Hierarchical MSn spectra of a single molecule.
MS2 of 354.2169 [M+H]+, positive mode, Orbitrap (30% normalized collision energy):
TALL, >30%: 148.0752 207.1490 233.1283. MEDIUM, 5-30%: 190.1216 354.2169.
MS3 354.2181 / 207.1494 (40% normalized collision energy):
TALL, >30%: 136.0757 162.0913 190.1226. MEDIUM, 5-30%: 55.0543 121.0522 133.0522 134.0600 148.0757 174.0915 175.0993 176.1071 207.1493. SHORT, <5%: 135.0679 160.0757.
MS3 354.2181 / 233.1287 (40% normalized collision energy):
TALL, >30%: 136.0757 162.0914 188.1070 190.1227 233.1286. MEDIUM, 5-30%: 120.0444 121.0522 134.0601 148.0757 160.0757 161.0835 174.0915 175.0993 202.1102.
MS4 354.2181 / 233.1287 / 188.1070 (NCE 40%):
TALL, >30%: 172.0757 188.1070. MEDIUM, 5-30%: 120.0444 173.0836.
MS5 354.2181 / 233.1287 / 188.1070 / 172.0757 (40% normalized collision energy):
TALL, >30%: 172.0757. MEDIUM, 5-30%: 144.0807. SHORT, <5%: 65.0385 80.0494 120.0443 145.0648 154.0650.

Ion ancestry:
C21H28N3O2+, minus C9H9NO gives C12H19N2O+
C21H28N3O2+, minus C8H11N gives C13H17N2O2+, minus CH3NO gives C12H14NO+, minus CH4 gives C11H10NO+
FORMULA: C21H27N3O2
SMILES: COc1ccccc1N1CCC(CNC(=O)c2cc3c([nH]2)CCCC3)C1
